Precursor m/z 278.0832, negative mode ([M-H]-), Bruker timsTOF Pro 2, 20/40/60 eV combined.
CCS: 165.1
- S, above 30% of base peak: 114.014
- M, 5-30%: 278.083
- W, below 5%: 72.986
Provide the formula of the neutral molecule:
C10H13N7OS
Output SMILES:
Cc1nnc(NC(=O)NCc2nnc3n2CCC3)s1
